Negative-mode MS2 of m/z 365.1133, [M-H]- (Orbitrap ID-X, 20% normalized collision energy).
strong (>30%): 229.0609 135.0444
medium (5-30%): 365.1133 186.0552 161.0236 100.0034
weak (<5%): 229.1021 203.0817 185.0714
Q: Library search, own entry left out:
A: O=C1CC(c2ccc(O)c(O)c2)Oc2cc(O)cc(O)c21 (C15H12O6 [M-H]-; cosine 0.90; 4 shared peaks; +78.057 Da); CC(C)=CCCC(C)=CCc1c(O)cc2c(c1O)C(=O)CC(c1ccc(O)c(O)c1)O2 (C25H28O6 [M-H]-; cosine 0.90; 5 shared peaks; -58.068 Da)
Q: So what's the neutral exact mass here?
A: 366.1216
Q: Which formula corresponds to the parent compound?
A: C20H18N2O5
Q: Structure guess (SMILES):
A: O=C(C=Cc1ccc(O)c(O)c1)NC(Cc1c[nH]c2ccccc12)C(=O)O
Q: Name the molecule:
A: N-Caffeoyltryptophan
Q: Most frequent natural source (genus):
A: Coffea
